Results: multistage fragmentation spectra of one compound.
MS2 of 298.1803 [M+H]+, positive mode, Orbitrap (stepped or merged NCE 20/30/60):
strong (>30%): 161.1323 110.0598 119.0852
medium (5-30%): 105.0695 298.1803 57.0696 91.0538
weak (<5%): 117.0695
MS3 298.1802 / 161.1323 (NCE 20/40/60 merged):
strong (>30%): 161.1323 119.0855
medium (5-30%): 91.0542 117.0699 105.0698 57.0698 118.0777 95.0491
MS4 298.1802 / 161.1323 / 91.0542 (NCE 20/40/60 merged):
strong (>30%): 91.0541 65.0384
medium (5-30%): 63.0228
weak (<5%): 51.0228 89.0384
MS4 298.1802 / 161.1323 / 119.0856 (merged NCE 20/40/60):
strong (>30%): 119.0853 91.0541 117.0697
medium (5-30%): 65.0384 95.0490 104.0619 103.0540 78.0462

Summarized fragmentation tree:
C19H24NO2+, minus C7H7NO2 gives C12H17+, minus C5H10 gives C7H7+
C19H24NO2+, minus C7H7NO2 gives C12H17+, minus C3H6 gives C9H11+
1. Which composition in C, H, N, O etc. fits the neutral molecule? C19H23NO2
2. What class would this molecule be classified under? Lipids and lipid-like molecules > Prenol lipids > Monoterpenoids
3. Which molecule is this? ibuprofen piconol
4. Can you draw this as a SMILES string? CC(C)Cc1ccc(C(C)C(=O)OCc2ccccn2)cc1
